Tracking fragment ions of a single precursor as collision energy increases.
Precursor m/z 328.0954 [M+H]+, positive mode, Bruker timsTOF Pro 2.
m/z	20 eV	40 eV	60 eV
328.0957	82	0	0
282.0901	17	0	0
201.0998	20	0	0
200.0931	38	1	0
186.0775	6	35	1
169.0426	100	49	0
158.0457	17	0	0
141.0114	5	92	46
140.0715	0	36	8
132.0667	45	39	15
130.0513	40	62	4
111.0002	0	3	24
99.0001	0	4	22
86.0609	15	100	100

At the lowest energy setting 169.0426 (C9H10ClO+) is the base peak; at the highest, 86.0609 (C4H8NO+) is.
Formula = C15H18ClNO5
Smiles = CCC(Oc1ccccc1Cl)C(=O)N1CCOC(C(=O)O)C1
Name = 4-[2-(2-chlorophenoxy)butanoyl]morpholine-2-carboxylic acid
